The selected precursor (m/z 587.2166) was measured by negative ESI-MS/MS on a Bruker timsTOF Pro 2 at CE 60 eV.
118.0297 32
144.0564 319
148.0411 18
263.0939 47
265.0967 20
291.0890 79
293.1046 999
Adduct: [2M-H]-
Neutral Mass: 294.1117
Formula: C16H14N4O2
Fragments: 293.1046 C16H13N4O2-, 263.0939 C15H11N4O-, 144.0564 C8H6N3-, 118.0297 C7H4NO-
Smiles: O=C(Nc1cccc(CO)c1)c1cccc(-c2ncn[nH]2)c1
